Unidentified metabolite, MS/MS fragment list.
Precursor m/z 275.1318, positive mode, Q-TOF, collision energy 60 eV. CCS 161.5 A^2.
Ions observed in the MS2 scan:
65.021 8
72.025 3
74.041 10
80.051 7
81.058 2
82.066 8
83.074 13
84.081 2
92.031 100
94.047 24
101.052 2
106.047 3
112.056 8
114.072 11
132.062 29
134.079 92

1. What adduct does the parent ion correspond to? [M+H]+
2. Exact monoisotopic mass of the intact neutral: 274.1241
3. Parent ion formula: C11H17F2N4O2+
4. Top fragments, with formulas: 134.079 C6H10F2N+, 132.062 C6H8F2N+, 94.047 C3H6F2N+, 92.031 C3H4F2N+, 83.074 C5H9N+
5. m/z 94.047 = C3H6F2N+
6. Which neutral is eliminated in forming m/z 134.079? C5H7N3O2
7. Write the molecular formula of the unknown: C11H16F2N4O2
8. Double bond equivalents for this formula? 5
9. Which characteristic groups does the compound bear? tertiary amine, urea, pyrrolidine
10. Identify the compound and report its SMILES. n1occ(NC(=O)NC2CCN(CC(F)F)C2)c1C
